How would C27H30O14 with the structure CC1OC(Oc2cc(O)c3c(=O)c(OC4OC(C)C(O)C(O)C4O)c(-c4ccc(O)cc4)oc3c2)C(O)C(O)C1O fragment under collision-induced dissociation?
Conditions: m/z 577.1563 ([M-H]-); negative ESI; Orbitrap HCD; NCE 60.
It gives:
(169.0657, 3), (213.0551, 4), (227.0340, 5), (229.0492, 3), (255.0291, 30) C14H7O5-, (257.0436, 4) C14H9O5-, (283.0238, 100) C15H7O6-, (284.0325, 3) C15H8O6-, (285.0393, 61) C15H9O6-
